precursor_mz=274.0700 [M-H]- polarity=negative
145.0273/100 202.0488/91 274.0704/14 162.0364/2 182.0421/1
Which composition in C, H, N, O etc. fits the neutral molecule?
C12H12F3NO3
IHD?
6
Which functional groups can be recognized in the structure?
carboxylic acid; amide; benzene ring; trifluoromethyl
Top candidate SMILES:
c1cccc(C(F)(F)F)c1C(=O)N(C)CCC(=O)O
Instrument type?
Bruker timsTOF Pro 2
CE:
20 eV
CCS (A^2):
157.6
